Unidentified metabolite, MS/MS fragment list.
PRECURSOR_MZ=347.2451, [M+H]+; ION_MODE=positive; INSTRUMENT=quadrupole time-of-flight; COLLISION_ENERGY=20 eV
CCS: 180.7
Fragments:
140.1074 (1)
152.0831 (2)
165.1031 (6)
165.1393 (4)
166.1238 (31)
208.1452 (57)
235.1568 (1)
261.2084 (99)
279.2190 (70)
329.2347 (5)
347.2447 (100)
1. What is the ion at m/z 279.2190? C15H27N4O+
2. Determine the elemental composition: C19H30N4O2
3. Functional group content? amide, piperazine, pyrazole
4. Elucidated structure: CCC(C)n1nc(C(=O)N2CCN(C(=O)C3CC3)CC2(C)C)cc1C
5. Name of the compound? 1-[1-(butan-2-yl)-5-methyl-1H-pyrazole-3-carbonyl]-4-cyclopropanecarbonyl-2,2-dimethylpiperazine
